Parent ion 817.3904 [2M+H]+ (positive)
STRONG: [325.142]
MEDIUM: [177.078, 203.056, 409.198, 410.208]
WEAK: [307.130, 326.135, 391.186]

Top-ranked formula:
C21H24N6O3
Annotated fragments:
409.198 C21H25N6O3+, 325.142 C16H17N6O2+, 177.078 C8H9N4O+
Which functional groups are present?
amide; benzene ring; pyrazole
Give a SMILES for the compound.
c1(NC(=O)c2cnn(-c3ccc(=O)[nH]n3)c2C)cc(NC(=O)C(C)(C)C)ccc1C
MS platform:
Bruker timsTOF Pro 2
Which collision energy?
60 eV
CCS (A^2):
287.5
